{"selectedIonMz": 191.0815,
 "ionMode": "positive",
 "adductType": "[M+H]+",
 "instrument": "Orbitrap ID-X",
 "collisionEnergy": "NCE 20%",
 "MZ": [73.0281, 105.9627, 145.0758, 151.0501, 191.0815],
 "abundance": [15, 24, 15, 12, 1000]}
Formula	C10H10N2O2
Precursor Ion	C10H11N2O2+
Smiles	c1cc2ncn(CC(=O)O)c2cc1C
Name	2-(6-methyl-1H-1,3-benzodiazol-1-yl)acetic acid
